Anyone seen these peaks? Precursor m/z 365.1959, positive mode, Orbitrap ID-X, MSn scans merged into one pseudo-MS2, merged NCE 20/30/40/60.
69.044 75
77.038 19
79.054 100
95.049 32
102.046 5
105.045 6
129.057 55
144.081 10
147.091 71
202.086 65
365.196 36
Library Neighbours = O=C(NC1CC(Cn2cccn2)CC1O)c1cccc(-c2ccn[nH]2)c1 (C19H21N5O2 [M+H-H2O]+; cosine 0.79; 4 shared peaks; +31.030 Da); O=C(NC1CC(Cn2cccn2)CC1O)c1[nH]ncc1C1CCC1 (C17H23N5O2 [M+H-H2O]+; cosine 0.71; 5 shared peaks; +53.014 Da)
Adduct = [M+H-H2O]+
Formula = C21H26N4O3
Precursor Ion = C21H25N4O2+
Rdbe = 11
Smiles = O(C)CCn1ccc2c(C(=O)NC3CC(Cn4cccn4)CC3O)cccc21
